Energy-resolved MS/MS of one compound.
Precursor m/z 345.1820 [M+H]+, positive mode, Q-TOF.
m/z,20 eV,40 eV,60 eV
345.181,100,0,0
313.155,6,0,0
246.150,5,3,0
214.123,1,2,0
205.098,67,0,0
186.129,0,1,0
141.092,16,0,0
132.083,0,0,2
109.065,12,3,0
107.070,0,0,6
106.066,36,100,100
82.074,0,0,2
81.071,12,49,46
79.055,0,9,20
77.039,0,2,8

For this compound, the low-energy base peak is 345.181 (C19H25N2O4+) and the high-energy base peak is 106.066 (C7H8N+).
- Key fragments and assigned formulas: 205.098 C11H13N2O2+, 141.092 C8H13O2+, 109.065 C7H9O+, 106.066 C7H8N+, 81.071 C6H9+, 79.055 C6H7+
- So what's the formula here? C19H24N2O4
- Structure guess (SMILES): C1(Nc2ccc(CC3CC(=O)NC3=O)cc2)CCC(C(=O)OC)CC1
- Best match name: methyl 4-({4-[(2,5-dioxopyrrolidin-3-yl)methyl]phenyl}amino)cyclohexane-1-carboxylate
